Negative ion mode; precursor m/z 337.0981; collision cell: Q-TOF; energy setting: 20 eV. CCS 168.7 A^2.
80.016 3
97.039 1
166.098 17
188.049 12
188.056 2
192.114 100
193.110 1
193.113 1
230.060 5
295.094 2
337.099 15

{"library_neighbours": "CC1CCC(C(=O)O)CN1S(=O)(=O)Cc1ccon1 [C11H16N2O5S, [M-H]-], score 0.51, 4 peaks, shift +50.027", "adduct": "[M-H]-", "candidate_formulas": "C14H18N4O4S (+1.5 ppm), C10H22F3N2O3PS (+3.8 ppm), C18H20ClFO3 (-9.2 ppm); 82 CHNOPSFCl formulas within 10 ppm", "formula": "C14H18N4O4S", "precursor_ion": "C14H17N4O4S-", "fragments": "230.060 C8H12N3O3S-, 192.114 C10H14N3O-, 188.049 C6H10N3O2S-, 166.098 C8H12N3O-", "smiles": "O=S(=O)(Cc1ccon1)N1CCN(Cc2ncccc2O)CC1"}
